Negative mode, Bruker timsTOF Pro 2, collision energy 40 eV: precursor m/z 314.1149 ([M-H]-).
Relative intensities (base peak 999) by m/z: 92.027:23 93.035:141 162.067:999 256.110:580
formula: C16H17N3O4
name: 2-{3-[(3-cyclopropyl-4-methyl-1H-pyrazol-5-yl)carbamoyl]phenoxy}acetic acid
smiles: Cc1c(C2CC2)n[nH]c1NC(=O)c1cccc(OCC(=O)O)c1
